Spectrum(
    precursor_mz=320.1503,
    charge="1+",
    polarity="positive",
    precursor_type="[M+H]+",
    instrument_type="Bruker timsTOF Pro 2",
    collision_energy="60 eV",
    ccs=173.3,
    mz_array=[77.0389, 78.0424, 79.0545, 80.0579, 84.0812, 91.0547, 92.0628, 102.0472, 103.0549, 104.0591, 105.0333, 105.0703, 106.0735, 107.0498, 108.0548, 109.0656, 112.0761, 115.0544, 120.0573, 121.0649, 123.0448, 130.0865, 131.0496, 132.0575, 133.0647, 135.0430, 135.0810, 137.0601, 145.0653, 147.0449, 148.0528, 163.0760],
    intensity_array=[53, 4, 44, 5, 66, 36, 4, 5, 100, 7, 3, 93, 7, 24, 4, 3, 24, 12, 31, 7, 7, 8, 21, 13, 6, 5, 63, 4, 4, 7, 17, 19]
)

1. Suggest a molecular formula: C17H21NO5
2. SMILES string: COc1ccc2c(c1)CC(C(=O)N1CCCC(C(=O)O)C1)CO2
